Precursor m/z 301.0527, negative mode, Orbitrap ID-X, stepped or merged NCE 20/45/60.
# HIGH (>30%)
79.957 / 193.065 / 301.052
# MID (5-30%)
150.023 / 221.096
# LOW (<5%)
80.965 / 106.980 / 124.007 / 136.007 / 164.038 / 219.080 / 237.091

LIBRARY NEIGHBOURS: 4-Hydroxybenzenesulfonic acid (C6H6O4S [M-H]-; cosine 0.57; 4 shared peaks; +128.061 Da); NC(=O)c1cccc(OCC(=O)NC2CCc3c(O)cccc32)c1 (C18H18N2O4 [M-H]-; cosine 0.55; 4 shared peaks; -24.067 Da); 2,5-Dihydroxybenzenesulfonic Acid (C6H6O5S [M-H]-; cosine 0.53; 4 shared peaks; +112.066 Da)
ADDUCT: [M-H]-
FORMULA: C8H18N2O6S2
DIAGNOSTIC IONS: 79.957 = SO3 radical anion
RDBE: 1
SMILES: O=S(=O)(O)CCN1CCN(CCS(=O)(=O)O)CC1
NAME: PIPES
